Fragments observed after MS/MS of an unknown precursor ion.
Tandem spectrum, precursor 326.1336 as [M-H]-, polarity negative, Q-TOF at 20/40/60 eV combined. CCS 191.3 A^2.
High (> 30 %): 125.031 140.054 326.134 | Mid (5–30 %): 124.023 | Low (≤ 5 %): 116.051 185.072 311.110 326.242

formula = C18H21N3OS
smiles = CC(NC(=O)c1cccc(CC#N)c1)c1nc(C(C)(C)C)cs1
